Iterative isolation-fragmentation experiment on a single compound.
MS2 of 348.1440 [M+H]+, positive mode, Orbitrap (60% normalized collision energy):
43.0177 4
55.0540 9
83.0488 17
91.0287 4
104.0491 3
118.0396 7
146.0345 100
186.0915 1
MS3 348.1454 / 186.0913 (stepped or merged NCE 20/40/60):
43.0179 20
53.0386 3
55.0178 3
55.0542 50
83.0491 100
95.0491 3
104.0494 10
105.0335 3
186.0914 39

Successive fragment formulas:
C19H18N5O2+, minus C7H6N4O gives C12H12NO+
Formula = C19H17N5O2
Smiles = Cc1oc(-c2ccccc2)nc1CCNC(=O)c1cnn2ccncc12
